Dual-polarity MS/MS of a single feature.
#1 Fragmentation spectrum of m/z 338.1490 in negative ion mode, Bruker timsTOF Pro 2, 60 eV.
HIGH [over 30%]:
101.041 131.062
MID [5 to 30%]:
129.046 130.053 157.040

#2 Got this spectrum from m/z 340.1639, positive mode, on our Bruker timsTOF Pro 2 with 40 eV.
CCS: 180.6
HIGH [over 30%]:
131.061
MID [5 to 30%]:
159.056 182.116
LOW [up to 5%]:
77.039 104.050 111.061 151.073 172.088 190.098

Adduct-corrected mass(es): 339.1563 from 338.1490 as [M-H]-; 339.1566 from 340.1639 as [M+H]+.
FORMULA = C17H20F3N3O
FRAGMENTS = from the [M+H]+ precursor, 190.098 C10H12N3O+; 182.116 C8H15F3N+; 159.056 C9H7N2O+
SMILES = CN(C(=O)Cc1n[nH]c2ccccc12)C1CCC(C(F)(F)F)CC1
